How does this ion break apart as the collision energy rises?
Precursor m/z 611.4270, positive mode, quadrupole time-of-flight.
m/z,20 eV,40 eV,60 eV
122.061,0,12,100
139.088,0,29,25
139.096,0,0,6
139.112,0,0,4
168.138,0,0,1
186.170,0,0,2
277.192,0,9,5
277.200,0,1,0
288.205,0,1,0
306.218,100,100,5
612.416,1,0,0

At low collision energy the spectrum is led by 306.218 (C17H28N3O2+); at high energy, 122.061 (C7H8NO+) takes over.
1. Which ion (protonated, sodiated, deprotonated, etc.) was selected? [2M+H]+
2. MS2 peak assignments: 306.218 C17H28N3O2+; 139.088 C7H11N2O+; 122.061 C7H8NO+
3. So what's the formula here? C17H27N3O2
4. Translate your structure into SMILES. Cc1c[nH]c(=O)c(CNC(=O)C(CN)C2CCCCCC2)c1
5. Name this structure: 3-amino-2-cycloheptyl-N-[(5-methyl-2-oxo-1,2-dihydropyridin-3-yl)methyl]propanamide
